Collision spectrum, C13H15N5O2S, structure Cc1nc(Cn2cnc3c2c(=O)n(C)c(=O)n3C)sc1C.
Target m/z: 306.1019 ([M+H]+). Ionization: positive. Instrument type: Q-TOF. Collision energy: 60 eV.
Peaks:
strong (>30%): 70.9956 86.0189 126.0376 [C6H8NS+]
medium (5-30%): 85.0113
weak (<5%): 81.0449 99.0268
